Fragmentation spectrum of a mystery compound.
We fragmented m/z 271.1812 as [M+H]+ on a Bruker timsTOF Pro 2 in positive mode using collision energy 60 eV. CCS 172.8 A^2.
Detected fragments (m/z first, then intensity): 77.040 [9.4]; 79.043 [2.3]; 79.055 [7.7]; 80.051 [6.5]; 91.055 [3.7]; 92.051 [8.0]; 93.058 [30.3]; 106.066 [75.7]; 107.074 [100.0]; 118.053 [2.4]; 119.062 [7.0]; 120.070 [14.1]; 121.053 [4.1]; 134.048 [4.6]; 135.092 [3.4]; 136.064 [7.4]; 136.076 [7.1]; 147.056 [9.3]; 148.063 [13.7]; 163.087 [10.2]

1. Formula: C17H22N2O
2. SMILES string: CCc1cncc(C(=O)N2CC3(CCC3)C2C2CC2)c1
